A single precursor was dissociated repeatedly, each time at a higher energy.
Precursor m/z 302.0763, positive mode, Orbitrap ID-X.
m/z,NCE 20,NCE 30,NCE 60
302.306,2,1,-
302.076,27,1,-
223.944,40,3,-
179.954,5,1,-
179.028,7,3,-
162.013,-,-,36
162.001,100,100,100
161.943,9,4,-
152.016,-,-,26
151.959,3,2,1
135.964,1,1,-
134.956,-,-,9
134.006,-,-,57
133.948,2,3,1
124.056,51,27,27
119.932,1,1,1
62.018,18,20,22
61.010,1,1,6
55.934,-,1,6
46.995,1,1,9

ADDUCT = [M+H]+
FRAGMENTS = 162.001 C8H4NOS+, 134.006 C7H4NS+, 124.056 C7H7FN+
FORMULA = C15H12FN3OS
SMILES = CC(NC(=O)c1ccc2ncsc2c1)c1ncccc1F
